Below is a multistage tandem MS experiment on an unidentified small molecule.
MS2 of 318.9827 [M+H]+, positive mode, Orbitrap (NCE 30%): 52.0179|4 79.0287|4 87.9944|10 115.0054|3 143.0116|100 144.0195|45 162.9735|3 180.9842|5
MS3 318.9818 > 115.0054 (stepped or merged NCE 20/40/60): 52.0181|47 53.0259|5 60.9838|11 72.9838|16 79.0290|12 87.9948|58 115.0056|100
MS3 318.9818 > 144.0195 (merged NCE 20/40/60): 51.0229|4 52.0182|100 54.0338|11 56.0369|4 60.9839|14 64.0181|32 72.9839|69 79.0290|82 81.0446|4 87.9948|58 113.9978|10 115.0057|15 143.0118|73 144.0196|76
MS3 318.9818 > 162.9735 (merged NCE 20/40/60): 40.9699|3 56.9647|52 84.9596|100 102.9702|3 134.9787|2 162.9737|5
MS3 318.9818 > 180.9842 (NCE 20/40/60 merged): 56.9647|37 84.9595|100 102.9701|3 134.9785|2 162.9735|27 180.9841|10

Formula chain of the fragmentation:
C10H9Cl2N4O2S+ -(C6H5ClN2O2S)-> C4H4ClN2+
MolecularFormula:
C10H8Cl2N4O2S
Suggested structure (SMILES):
O=S(=O)(NNc1ccc(Cl)nn1)c1ccc(Cl)cc1
Compound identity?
4-chloro-N'-(6-chloro-3-pyridazinyl)benzenesulfonohydrazide
